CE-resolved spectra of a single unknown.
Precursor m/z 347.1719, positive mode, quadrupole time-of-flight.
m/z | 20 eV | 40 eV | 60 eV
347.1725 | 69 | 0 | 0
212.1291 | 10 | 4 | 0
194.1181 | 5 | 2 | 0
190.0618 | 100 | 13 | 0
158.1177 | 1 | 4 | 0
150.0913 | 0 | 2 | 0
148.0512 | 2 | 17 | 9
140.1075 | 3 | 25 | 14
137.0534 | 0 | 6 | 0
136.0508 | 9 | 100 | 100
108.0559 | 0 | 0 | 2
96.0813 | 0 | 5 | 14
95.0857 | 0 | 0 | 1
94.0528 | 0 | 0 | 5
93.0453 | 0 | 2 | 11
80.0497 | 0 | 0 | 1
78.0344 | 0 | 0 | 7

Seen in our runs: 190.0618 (C9H8N3O2+) tops the low-energy scan, 136.0508 (C6H6N3O+) tops the high-energy scan.
1. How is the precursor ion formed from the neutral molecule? [M+H]+
2. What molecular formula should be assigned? C17H22N4O4
3. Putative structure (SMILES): O=C(O)CCC1CCCN(C(=O)CCn2nc3ccccn3c2=O)C1
